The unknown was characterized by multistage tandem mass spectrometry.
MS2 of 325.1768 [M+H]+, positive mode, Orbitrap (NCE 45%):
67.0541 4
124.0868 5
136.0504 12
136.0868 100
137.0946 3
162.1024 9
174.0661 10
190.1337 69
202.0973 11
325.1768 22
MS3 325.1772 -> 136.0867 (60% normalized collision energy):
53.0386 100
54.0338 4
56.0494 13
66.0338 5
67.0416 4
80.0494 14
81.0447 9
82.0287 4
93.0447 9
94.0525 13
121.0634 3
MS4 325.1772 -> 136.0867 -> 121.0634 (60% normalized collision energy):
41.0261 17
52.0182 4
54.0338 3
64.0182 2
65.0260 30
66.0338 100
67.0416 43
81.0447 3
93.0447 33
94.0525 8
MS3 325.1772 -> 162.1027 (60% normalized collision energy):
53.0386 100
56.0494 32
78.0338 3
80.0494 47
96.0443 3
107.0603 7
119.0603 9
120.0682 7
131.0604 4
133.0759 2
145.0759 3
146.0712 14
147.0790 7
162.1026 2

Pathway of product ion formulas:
C17H21N6O+ -(C10H11N3O)-> C7H10N3+ -(CH3)-> C6H7N3+
C17H21N6O+ -(C8H9N3O)-> C9H12N3+
Best-fit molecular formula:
C17H20N6O
Deduced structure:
CCc1cc(N2CCC(n3c(=O)[nH]c4cccnc43)CC2)ncn1
